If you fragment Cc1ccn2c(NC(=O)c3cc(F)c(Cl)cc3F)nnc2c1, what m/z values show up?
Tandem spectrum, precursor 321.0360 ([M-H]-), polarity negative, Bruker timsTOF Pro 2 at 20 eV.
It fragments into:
above 30% of base peak: 301.030
5-30%: 146.982 / 173.047 / 236.003 / 321.037
below 5%: 274.020 / 300.022
